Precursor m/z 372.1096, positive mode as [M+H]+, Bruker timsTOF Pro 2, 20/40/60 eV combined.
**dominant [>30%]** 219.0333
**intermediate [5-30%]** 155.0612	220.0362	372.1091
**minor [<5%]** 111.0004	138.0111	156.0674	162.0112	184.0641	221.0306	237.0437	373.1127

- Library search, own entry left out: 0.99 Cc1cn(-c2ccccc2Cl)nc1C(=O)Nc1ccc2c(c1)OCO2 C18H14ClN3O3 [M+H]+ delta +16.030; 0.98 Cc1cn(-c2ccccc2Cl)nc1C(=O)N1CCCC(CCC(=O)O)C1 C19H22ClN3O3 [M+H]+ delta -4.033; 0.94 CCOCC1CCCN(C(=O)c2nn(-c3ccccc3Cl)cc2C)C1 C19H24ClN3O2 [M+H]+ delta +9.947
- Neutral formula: C17H17ClF3N3O
- Major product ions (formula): 219.0333 C11H8ClN2O+
- Structural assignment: Cc1cn(-c2ccccc2Cl)nc1C(=O)N1CCCC(C(F)(F)F)C1
